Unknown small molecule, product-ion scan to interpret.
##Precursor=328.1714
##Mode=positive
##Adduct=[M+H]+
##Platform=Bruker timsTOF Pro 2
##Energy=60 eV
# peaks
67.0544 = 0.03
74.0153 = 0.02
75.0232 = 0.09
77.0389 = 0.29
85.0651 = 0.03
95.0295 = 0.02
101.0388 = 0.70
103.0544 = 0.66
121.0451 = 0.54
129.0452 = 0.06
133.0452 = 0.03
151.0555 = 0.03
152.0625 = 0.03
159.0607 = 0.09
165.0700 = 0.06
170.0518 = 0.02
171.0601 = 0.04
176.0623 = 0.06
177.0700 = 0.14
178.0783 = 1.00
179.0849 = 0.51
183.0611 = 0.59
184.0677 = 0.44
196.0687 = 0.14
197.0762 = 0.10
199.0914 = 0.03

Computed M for [M+H]+: 328.1714 - 1.0073 = 327.1641
32 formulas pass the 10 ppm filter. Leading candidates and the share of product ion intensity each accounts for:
C13H22FN7S -0.1 ppm, 74%
C20H22FNO2 +2.0 ppm, 99%
C13H19F2N7O +6.8 ppm, 88%
C15H20F3N5 -9.0 ppm, 74%
Final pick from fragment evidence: C20H22FNO2, at +2.0 ppm, RDBE 10.
Fragment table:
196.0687 C14H9F+, loss of C6H14NO2
179.0849 C14H11+, loss of C6H12FNO2
178.0783 C11H11FO+, loss of C9H12NO
121.0451 C8H6F+, loss of C12H17NO2
103.0544 C8H7+, loss of C12H16FNO2
101.0388 C8H5+, loss of C12H18FNO2
77.0389 C6H5+, loss of C14H18FNO2; phenyl
Best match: O=C(NC(Cc1ccc(F)cc1)c1ccccc1)C1CCOCC1 [C20H22FNO2]
